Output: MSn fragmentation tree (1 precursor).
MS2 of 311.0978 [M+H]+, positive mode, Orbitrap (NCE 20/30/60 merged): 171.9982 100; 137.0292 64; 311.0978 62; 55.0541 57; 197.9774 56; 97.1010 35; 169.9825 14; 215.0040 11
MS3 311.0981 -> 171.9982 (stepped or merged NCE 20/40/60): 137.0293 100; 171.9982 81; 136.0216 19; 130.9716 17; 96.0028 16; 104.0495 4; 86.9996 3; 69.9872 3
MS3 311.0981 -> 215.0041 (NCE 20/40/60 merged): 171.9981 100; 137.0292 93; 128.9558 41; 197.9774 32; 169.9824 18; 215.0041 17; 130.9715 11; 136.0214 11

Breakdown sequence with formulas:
C15H20ClN2OS+ -(C8H13NO)-> C7H7ClNS+
C15H20ClN2OS+ -(C7H12)-> C8H8ClN2OS+
FORMULA	C15H19ClN2OS
SMILES	Cn1c(C(=O)NC2CCCCCC2)cc2sc(Cl)cc21
NAME	2-chloro-N-cycloheptyl-4-methyl-4H-thieno[3,2-b]pyrrole-5-carboxamide
